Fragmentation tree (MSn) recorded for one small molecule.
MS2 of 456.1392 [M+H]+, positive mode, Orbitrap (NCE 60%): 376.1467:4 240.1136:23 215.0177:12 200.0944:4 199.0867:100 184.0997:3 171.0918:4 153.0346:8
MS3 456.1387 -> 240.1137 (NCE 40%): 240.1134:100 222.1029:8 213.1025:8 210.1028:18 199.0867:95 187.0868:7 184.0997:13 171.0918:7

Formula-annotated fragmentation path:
C23H23FN3O4S+ -(C9H9FO3S)-> C14H14N3O+
{"formula": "C23H22FN3O4S", "class": "Organoheterocyclic compounds / Benzoxazepines", "smiles": "Cc1c(C(=O)N2CCOc3ccc(-c4ccc(N)nc4)cc3C2)ccc(S(C)(=O)=O)c1F"}
